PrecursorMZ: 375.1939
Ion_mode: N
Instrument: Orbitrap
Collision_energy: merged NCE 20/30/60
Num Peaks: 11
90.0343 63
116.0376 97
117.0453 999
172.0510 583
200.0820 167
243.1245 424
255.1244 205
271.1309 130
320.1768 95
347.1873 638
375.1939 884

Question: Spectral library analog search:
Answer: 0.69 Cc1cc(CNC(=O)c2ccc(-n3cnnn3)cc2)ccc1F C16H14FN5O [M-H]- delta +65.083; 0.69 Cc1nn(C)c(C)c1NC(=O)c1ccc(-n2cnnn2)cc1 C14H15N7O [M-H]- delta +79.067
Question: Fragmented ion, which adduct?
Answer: [M-H]-
Question: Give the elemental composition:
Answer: C21H24N6O
Question: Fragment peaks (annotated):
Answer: 271.1309 C13H15N6O-; 243.1245 C13H15N4O-; 90.0343 C6H4N-
Question: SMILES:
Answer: c1cc(C(=O)NCC2CCN(CCc3ccccc3)C2)ccc1-n1cnnn1
